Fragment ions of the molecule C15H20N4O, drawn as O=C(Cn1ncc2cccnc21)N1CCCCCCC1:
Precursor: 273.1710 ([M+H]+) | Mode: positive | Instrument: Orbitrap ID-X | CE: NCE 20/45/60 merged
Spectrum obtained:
[55.0541:38] [C4H7+] [58.0650:39] [C3H8N+] [78.0336:40] [C5H4N+] [96.0441:64] [C5H6NO+] [104.0492:60] [105.0444:114] [112.1120:32] [C7H14N+] [114.1276:90] [C7H16N+] [126.1276:79] [C8H16N+] [132.0555:1000] [C7H6N3+] [273.1711:938] [C15H21N4O+]
